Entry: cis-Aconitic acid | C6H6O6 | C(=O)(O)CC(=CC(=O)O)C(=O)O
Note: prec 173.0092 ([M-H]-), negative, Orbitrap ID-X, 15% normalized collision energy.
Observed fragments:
[85.0288,1.00] C4H5O2-|[111.0081,0.10] C5H3O3-|[129.0186,0.54] C5H5O4-|[173.0082,0.10] C6H5O6-
